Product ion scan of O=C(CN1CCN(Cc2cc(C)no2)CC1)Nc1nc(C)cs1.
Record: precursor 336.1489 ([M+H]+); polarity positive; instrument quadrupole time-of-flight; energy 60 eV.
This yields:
intense [above 30% of base peak]:
96.045 [C5H6NO+], 98.084 [C5H10N2+], 111.092 [C6H11N2+]
moderate [5-30%]:
68.049 [C4H6N+], 70.065 [C4H8N+], 82.029 [C4H4NO+], 82.065 [C5H8N+], 83.060 [C4H7N2+], 97.076 [C5H9N2+], 109.076 [C6H9N2+], 110.060 [C6H8NO+], 115.033 [C4H7N2S+], 151.087 [C8H11N2O+]
faint [below 5%]:
80.050 [C5H6N+], 94.066 [C6H8N+], 95.061 [C5H7N2+], 123.092 [C7H11N2+], 125.108 [C7H13N2+]
CCS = 183.7
